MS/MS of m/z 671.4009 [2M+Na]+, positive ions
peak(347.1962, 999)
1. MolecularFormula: C18H24N6
2. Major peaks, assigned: 347.1962 C18H24N6Na+
3. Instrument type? Bruker timsTOF Pro 2
4. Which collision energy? 40 eV
5. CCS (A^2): 266.2
